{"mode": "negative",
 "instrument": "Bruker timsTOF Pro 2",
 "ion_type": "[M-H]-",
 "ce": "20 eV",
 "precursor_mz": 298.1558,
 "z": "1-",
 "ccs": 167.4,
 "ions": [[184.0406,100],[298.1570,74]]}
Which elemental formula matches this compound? C17H21N3O2. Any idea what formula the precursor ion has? C17H20N3O2-. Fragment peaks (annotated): 184.0406 C11H6NO2-. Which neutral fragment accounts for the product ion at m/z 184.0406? C6H14N2. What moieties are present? amide; secondary amine; benzene ring; pyridine; piperidine. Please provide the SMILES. CNC1CCCN(C(=O)Cc2cc3ccccc3[nH]c2=O)C1. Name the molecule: 3-{2-[3-(methylamino)piperidin-1-yl]-2-oxoethyl}-1,2-dihydroquinolin-2-one.
